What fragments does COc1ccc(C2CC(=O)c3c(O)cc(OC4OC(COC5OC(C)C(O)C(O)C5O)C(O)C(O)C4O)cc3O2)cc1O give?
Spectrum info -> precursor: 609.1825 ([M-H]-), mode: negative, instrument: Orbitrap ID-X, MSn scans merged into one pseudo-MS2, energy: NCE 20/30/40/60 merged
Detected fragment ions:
#Peak m/z  Intensity  annotation
65.0032  9  C4HO-
80.0268  4  C5H4O-
83.0139  6  C4H3O2-
107.0139  9  C6H3O2-
108.0217  19  C6H4O2-
134.0374  9  C8H6O2-
135.0453  4  C8H7O2-
136.0167  15  C7H4O3-
151.0038  19  C7H3O4-
164.0116  36  C8H4O4-
174.0322  5  C10H6O3-
199.0398  4
201.0190  5  C11H5O4-
242.0577  6  C14H10O4-
286.0470  6  C15H10O6-
301.0700  100
